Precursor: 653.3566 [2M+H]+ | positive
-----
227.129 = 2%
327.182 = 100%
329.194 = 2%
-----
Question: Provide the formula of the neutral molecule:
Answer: C18H22N4O2
Question: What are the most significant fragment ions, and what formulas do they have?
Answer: 327.182 C18H23N4O2+
Question: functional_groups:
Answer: amide; benzene ring
Question: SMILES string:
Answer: O=C(COCC1CC1)Nc1ccc(-c2nnc3n2CCCC3)cc1
Question: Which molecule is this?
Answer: 2-(cyclopropylmethoxy)-N-(4-{5H,6H,7H,8H-[1,2,4]triazolo[4,3-a]pyridin-3-yl}phenyl)acetamide
Question: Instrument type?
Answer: Bruker timsTOF Pro 2
Question: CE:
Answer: stepped 20/40/60 eV
Question: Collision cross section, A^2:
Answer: 268.8
